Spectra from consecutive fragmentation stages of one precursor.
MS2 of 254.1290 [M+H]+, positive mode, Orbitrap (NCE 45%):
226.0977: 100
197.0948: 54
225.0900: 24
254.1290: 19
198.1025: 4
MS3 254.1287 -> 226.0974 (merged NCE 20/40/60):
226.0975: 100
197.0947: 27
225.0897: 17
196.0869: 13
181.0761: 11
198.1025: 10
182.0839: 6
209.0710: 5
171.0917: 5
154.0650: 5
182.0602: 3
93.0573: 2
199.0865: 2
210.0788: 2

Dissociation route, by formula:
C15H16N3O+ -(C2H4)-> C13H12N3O+
Q: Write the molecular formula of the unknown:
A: C15H15N3O
Q: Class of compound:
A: Quinolines and derivatives / Benzoquinolines
Q: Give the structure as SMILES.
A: CCOc1ccc2nc3cc(N)ccc3c(N)c2c1
Q: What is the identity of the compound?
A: Ethacridine
